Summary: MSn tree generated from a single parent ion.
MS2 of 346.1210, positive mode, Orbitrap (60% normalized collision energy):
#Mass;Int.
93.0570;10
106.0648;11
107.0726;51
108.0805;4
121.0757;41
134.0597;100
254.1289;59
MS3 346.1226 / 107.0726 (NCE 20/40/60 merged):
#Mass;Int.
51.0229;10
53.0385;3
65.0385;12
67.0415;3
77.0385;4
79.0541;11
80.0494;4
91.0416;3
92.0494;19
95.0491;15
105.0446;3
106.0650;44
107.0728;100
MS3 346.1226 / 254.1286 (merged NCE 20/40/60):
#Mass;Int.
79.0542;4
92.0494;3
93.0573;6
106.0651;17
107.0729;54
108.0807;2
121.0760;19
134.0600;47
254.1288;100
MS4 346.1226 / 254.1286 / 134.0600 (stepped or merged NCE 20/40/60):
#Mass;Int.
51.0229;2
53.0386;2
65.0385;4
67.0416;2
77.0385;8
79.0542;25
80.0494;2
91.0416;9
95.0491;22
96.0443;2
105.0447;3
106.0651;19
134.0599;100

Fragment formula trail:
C17H20N3O3S+, minus C10H11N2O3S gives C7H9N+
C17H20N3O3S+, minus C2H4O2S gives C15H16N3O+, minus C7H8N2 gives C8H8NO+
Question: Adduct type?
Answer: [M+H]+
Question: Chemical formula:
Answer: C17H19N3O3S
Question: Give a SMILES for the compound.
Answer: Cc1ccc(CC(=O)Nc2cccc(N3CCCS3(=O)=O)c2)cn1
